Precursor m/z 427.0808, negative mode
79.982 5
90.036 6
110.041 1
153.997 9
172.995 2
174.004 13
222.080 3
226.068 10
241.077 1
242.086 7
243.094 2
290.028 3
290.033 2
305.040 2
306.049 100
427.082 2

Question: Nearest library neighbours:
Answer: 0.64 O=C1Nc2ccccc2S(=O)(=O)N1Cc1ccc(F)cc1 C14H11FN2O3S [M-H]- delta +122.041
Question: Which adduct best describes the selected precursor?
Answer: [M-H]-
Question: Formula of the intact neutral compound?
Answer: C18H21FN2O5S2
Question: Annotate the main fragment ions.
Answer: 226.068 C14H9FNO-, 174.004 C6H5FNO2S-, 153.997 C6H4NO2S-
Question: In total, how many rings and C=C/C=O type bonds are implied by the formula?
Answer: 9
Question: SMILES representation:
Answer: CC(C)(C)S(=O)(=O)Cc1cccc(NC(=O)c2ccc(S(N)(=O)=O)c(F)c2)c1
Question: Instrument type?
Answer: Bruker timsTOF Pro 2
Question: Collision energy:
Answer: 40 eV
Question: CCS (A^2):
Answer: 203.2
